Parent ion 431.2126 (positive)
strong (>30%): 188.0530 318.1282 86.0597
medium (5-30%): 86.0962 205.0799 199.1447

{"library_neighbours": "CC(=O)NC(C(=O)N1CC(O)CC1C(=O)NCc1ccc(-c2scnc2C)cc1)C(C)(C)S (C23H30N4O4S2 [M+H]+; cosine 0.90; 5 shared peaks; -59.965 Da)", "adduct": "[M+H]+", "candidate_formulas": "C12H31N8O7P (0.0 ppm), C18H33ClF2N2O5 (+1.7 ppm), C22H30N4O3S (+3.4 ppm), C21H32ClFN2O4 (+4.3 ppm); 65 CHNOPSFCl formulas within 5 ppm", "formula": "C22H30N4O3S", "smiles": "Cc1ncsc1-c1ccc(CNC(=O)C2CC(O)CN2C(=O)C(N)C(C)(C)C)cc1", "instrument": "Orbitrap ID-X", "collision_energy": "NCE 30%"}
